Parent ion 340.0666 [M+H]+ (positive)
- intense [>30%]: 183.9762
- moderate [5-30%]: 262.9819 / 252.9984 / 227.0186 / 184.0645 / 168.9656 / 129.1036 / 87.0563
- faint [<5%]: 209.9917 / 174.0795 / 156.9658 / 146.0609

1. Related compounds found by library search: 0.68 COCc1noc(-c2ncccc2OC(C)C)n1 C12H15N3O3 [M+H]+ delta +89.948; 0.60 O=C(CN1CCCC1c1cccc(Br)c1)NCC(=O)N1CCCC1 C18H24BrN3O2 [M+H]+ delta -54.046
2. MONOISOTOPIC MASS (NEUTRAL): 339.0582
3. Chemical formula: C14H18BrN3O2
4. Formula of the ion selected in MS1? C14H19BrN3O2+
5. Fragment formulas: 227.0186 C9H12BrN2+; 184.0645 C11H8N2O+; 183.9762 C7H7BrN+
6. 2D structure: CC(C)NC(=O)N1CCNC(=O)C1c1ccccc1Br
7. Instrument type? Bruker timsTOF Pro 2
8. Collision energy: 40 eV
9. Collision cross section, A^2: 165.0
